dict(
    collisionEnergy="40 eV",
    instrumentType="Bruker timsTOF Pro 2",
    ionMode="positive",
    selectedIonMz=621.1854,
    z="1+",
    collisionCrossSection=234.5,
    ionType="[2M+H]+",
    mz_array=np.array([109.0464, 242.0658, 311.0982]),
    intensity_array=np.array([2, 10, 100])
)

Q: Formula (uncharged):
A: C13H15FN4O2S
Q: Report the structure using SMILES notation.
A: Cc1ccc(F)c(S(=O)(=O)N2CCC(n3cncn3)C2)c1
